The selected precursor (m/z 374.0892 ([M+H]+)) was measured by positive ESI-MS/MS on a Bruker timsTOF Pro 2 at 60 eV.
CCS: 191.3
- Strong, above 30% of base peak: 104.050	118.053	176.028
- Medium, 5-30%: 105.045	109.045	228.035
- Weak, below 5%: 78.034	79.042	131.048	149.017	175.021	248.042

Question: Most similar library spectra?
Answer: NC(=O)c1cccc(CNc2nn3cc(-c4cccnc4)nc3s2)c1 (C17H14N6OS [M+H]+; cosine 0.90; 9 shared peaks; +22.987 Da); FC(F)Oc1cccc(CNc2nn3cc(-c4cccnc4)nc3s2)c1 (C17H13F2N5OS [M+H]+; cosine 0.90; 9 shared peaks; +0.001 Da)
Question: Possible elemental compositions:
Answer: C17H13F2N5OS (+2.8 ppm), C13H19Cl2F6N (+5.5 ppm), C14H11F4N5O3 (+5.7 ppm), C9H12ClF4N9O (+8.0 ppm); 137 CHNOPSFCl formulas within 10 ppm
Question: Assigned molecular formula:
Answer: C17H13F2N5OS
Question: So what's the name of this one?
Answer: N-{[2-(difluoromethoxy)phenyl]methyl}-6-(pyridin-3-yl)imidazo[2,1-b][1,3,4]thiadiazol-2-amine
Question: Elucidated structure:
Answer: FC(F)Oc1ccccc1CNc1nn2cc(-c3cccnc3)nc2s1
